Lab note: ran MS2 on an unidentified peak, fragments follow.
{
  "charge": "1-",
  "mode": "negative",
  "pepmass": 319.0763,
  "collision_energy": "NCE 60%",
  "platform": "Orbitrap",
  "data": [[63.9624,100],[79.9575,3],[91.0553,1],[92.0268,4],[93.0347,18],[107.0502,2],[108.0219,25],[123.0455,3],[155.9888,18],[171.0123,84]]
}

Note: [M-H]- assumed; M = 319.0763 + 1.0073 = 320.0836 Da.
43 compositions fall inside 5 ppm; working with C15H16N2O4S (+1.6 ppm; RDBE 9).
Explained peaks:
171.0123 C7H7O3S-, loss of C8H8N2O
155.9888 C6H4O3S-, loss of C9H11N2O
93.0347 C6H5O-, loss of C9H10N2O3S
92.0268 C6H4O-, loss of C9H11N2O3S
79.9575 O3S-, loss of C15H15N2O
63.9624 O2S-, loss of C15H15N2O2
The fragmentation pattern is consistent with COc1ccc(S(=O)(=O)NNC(=O)c2ccccc2C)cc1, formula C15H16N2O4S.
